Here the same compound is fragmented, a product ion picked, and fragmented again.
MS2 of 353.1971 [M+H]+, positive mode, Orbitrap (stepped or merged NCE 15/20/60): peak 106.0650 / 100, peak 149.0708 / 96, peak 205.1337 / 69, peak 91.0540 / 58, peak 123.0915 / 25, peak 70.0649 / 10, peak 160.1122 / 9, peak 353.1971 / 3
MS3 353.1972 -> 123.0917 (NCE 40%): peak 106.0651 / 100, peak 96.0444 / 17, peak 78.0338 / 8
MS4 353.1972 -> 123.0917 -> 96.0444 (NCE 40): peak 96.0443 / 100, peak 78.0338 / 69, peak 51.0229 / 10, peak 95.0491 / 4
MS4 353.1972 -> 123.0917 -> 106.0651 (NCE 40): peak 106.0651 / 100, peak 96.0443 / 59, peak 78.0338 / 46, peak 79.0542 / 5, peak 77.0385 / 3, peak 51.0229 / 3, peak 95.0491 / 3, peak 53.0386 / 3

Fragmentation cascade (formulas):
C20H25N4O2+ -(C13H14N2O2)-> C7H11N2+ -(H3N)-> C7H8N+
Question: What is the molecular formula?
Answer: C20H24N4O2
Question: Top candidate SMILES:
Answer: CC(NC(=O)NC1CCCN(Cc2ccccc2)C1=O)c1ccccn1
